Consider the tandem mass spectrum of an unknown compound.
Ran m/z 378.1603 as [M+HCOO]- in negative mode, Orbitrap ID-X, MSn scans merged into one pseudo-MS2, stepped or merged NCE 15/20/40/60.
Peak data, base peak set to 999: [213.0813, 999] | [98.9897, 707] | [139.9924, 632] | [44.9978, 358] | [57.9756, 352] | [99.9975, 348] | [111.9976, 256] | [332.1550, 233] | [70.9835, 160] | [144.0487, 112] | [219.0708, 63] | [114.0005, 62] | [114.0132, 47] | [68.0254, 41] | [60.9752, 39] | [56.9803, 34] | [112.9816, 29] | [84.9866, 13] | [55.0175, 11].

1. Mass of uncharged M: 333.1623
2. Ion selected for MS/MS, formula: C17H24N5O3S-
3. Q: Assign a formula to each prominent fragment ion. 213.0813 C8H13N4OS-, 139.9924 C4H2N3OS-, 98.9897 C2HN3S-
4. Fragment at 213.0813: C8H13N4OS-
5. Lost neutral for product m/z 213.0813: C9H11NO2
6. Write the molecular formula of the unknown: C16H23N5OS
7. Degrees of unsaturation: 8
8. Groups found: amide; thioether; benzene ring
9. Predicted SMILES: Cc1ccc(CNn2cnnc2SCC(=O)NC(C)(C)C)cc1
